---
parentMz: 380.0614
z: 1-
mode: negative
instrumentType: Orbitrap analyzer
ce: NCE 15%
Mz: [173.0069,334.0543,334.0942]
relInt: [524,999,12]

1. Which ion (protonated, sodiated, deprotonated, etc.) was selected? [M+HCOO]-
2. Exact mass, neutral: 335.0628
3. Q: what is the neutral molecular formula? C16H14FNO4S
4. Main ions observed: 334.0543 C16H13FNO4S-
5. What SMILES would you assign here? O=C(C)c1cccc(NC(=O)CS(=O)(=O)c2ccc(F)cc2)c1
